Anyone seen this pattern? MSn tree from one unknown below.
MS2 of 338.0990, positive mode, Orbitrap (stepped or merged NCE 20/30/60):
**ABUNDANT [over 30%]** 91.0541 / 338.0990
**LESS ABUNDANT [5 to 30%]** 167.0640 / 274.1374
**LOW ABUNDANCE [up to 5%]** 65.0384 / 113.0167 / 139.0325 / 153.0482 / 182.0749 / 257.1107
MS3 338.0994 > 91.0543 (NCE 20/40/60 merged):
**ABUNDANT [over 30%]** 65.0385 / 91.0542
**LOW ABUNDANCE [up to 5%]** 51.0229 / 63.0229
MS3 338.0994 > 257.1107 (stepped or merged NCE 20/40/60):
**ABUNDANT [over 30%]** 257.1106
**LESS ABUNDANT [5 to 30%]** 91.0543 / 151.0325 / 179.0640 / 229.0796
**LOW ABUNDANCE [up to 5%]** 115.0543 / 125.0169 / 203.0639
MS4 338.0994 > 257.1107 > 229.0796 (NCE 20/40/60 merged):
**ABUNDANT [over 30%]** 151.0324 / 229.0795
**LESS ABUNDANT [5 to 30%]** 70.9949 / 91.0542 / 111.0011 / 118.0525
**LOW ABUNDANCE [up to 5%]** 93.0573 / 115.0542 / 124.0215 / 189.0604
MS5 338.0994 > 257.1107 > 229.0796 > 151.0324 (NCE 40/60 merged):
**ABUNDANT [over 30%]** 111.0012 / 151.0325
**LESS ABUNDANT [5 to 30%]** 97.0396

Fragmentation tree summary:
C15H20N3O2S2+ -(C8H13N3O2S2)-> C7H7+
adduct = [M+H]+
formula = C15H19N3O2S2
smiles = O=S(=O)(Cc1ccccc1)NCC1CCCN1c1nccs1
